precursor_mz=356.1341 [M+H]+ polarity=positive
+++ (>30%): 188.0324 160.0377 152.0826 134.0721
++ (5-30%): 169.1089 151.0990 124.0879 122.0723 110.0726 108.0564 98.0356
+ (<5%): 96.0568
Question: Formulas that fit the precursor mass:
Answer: C17H20ClF2N3O (+1.5 ppm), C10H22N5O7P (+3.2 ppm), C15H16F3N5O2 (+3.4 ppm), C21H14FN5 (+9.9 ppm); 73 CHNOPSFCl formulas within 10 ppm
Question: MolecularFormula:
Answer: C15H16F3N5O2
Question: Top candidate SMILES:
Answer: O=C(Cc1cnccc1C(F)(F)F)NCC1CCC(c2ncn[nH]2)O1
Question: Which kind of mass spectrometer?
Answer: Bruker timsTOF Pro 2
Question: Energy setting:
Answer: 40 eV
Question: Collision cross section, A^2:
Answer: 175.2
